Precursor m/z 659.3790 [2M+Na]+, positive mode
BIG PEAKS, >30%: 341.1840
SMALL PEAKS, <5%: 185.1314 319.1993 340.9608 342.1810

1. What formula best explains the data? C18H26N2O3
2. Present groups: alcohol; urea; benzene ring; pyrrolidine
3. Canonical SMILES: O=C(NC1CCCC(c2ccccc2)C1)N1CC(O)CC1CO
4. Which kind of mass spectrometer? Bruker timsTOF Pro 2
5. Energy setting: 40 eV
6. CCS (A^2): 250.5
